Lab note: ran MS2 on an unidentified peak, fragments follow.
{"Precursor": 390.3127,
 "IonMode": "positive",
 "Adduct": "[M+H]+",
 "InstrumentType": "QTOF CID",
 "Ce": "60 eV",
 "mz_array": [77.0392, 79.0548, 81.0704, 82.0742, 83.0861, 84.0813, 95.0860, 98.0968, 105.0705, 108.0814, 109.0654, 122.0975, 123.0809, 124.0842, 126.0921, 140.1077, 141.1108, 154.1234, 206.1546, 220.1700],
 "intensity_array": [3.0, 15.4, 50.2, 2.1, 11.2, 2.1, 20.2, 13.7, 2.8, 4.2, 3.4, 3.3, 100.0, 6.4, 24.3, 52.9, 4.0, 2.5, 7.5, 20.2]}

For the [M+H]+ case the neutral comes to 390.3127 - 1.0073 = 389.3054 Da.
Formula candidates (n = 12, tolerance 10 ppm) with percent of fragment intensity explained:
C20H40FN3O3 +0.1 ppm, 51%
C21H44NO3P -1.2 ppm, 51%
C23H39N3O2 +3.1 ppm, 96%
C20H43N3O2S -5.6 ppm, 51%
C16H36FN9O +7.0 ppm, 93%
Selected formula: C23H39N3O2 (error +3.1 ppm, RDBE 6).
Interpretation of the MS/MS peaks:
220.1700 C14H22NO+, loss of C9H18N2O
140.1077 C8H14NO+, loss of C15H26N2O
126.0921 C7H12NO+, loss of C16H28N2O
123.0809 C8H11O+, loss of C15H29N3O
95.0860 C7H11+, loss of C16H29N3O2
81.0704 C6H9+, loss of C17H31N3O2
79.0548 C6H7+, loss of C17H33N3O2
The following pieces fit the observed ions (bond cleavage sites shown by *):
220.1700 *C1CCC(NC(=O)C=C2CCCCC2)CC1
140.1077 *NC(=O)C=C1CCCCC1
123.0809 *C(=O)C=C1CCCCC1
95.0860 *C=C1CCCCC1
Best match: CN(C)C1CCCC(C(=O)NC2CCC(NC(=O)C=C3CCCCC3)CC2)C1 [C23H39N3O2]
